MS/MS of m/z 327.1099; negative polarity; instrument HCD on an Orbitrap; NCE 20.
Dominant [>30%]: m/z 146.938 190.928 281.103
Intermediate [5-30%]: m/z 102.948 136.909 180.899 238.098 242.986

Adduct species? [M+HCOO]-
Candidate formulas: C15H14N4O2 (+0.1 ppm), C11H19FO7 (+0.8 ppm), C10H17F3N4S (-3.2 ppm), C9H20Cl2N6 (-3.4 ppm), C12H15FN4O3 (-4.0 ppm); 14 CHNOPSFCl formulas within 5 ppm
What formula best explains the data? C15H14N4O2
